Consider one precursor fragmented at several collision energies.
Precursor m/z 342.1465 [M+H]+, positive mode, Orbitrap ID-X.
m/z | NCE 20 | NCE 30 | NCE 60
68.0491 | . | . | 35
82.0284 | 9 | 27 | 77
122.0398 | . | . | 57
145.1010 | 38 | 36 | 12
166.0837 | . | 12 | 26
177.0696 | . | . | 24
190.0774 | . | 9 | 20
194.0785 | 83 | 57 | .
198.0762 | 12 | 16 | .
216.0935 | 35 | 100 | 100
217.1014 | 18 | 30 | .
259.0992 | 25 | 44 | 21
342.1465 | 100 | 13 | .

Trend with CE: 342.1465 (C16H17FN7O+) dominant early, 216.0935 (C12H11FN3+) dominant late.
What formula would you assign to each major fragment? 259.0992 C13H12FN4O+; 216.0935 C12H11FN3+; 190.0774 C10H9FN3+; 82.0284 C4H4NO+; 68.0491 C4H6N+. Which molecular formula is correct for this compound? C16H16FN7O. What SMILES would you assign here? Cn1nncc1C(=O)NC1CCc2nnc(-c3ccc(F)cc3)n2C1.
